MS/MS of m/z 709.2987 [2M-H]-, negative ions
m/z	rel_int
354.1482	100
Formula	C19H21N3O4
Precursor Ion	C38H41N6O8-
Rdbe	11
Instrument	Bruker timsTOF Pro 2
Collision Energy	20 eV
Ccs	258.1
